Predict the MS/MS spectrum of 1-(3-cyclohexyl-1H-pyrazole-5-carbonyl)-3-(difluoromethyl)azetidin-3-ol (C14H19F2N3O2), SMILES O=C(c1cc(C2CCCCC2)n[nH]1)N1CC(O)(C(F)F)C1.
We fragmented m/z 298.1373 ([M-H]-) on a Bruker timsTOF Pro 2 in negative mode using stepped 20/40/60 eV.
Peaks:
strong, 30-100%: [105.0463 [C6H5N2-]; 214.1351 [C13H16N3-]; 230.1302 [C13H16N3O-]; 258.1248 [C14H16N3O2-]; 278.1313 [C14H17FN3O2-]; 298.1374 [C14H18F2N3O2-]]
medium, 5-30%: [149.1089 [C9H13N2-]; 195.0940]
CCS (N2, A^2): 173.2
